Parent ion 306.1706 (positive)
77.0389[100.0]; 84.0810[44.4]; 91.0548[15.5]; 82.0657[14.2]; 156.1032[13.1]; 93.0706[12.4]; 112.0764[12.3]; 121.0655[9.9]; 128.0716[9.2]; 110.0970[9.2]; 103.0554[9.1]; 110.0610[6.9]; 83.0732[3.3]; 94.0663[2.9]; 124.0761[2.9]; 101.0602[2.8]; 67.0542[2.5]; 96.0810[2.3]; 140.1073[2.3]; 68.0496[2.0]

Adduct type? [M+H]+. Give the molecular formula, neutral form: C17H23NO4. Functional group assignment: ester; amide; benzene ring; piperidine. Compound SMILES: CCOC(=O)C1CCCN(C(=O)C(C)Oc2ccccc2)C1. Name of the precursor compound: ethyl 1-(2-phenoxypropanoyl)piperidine-3-carboxylate. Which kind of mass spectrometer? Bruker timsTOF Pro 2. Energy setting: 60 eV. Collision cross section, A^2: 170.2.
